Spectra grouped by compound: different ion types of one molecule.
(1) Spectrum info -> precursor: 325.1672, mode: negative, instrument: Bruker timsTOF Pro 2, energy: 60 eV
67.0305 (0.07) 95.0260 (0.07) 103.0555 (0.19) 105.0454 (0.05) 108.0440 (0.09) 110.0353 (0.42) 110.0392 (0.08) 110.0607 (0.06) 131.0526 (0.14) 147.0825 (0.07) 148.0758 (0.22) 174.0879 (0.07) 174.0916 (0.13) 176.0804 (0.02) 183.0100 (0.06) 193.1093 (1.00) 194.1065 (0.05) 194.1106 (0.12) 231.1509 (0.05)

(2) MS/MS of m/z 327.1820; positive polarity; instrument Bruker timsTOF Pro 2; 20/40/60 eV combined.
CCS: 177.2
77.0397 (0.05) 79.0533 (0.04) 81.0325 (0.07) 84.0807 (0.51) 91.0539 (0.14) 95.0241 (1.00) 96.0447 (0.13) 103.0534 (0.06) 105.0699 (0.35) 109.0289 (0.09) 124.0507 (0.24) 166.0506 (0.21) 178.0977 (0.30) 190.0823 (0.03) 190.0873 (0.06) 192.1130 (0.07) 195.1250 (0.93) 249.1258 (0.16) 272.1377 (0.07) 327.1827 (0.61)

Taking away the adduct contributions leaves 326.1745 from 325.1672 as [M-H]-, 326.1747 from 327.1820 as [M+H]+.
formula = C18H22N4O2
fragments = from the [M-H]- precursor, 193.1093 C9H13N4O-; 174.0916 C11H12NO-; 148.0758 C9H10NO-; 110.0353 C4H4N3O-; 103.0555 C8H7-
smiles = O=C(CCc1ccccc1)NC1CCN(C(=O)c2cc[nH]n2)CC1
